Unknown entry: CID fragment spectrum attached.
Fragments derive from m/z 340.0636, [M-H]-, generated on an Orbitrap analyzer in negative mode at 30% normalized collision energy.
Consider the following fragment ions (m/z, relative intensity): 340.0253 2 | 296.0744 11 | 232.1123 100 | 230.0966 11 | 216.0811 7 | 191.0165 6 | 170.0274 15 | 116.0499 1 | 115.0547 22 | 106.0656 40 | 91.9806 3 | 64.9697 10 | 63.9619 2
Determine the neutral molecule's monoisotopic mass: 341.0722
Precursor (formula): C18H14NO4S-
For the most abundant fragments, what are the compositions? 296.0744 C17H14NO2S-; 191.0165 C10H7O2S-; 170.0274 C7H8NO2S-; 106.0656 C7H8N-; 64.9697 HO2S-
m/z 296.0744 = C17H14NO2S-
Losses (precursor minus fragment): CO2 (carbon dioxide) to 296.0744
Which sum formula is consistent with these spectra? C18H15NO4S
IHD? 12
Functional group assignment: carboxylic acid; aniline nitrogen; sulfonamide; benzene ring
Resolved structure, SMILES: CN(c1ccccc1C(=O)O)S(=O)(=O)c1cccc2ccccc12
